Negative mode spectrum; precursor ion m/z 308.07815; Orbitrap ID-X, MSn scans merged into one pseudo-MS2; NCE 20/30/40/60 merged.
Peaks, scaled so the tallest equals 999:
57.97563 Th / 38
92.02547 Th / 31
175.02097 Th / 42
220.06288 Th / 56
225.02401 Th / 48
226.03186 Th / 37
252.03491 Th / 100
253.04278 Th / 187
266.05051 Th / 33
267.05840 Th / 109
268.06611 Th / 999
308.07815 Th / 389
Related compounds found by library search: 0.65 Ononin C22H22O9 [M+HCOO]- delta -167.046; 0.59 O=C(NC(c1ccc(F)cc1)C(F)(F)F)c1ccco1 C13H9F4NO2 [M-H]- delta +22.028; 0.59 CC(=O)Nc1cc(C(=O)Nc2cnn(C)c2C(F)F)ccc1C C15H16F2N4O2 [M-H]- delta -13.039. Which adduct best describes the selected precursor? [M-H]-. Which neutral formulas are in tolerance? C12H15ClF3N3O (-0.5 ppm), C9H12N9O2P (+0.9 ppm), C13H13F2N5S (-1.8 ppm), C14H15NO7 (+1.9 ppm), C14H19Cl2F2N (-2.7 ppm); 22 CHNOPSFCl formulas within 5 ppm. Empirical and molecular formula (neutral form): C13H13F2N5S. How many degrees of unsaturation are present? 9. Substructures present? thiophene, pyrazole, pyrimidine. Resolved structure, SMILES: CCc1cc2c(Nc3cnn(C)c3C(F)F)ncnc2s1. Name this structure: 5-(difluoromethyl)-N-{6-ethylthieno[2,3-d]pyrimidin-4-yl}-1-methyl-1H-pyrazol-4-amine.
